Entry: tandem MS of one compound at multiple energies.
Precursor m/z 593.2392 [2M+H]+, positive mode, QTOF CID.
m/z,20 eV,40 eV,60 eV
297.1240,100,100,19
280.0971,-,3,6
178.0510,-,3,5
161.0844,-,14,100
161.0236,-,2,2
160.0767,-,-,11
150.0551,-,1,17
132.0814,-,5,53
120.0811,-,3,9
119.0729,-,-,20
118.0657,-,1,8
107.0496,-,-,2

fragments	297.1240 C17H17N2O3+; 160.0767 C10H10NO+; 150.0551 C8H8NO2+; 132.0814 C9H10N+; 119.0729 C8H9N+
formula	C17H16N2O3
smiles	NC(=O)c1ccc(OCC(=O)N2CCc3ccccc32)cc1
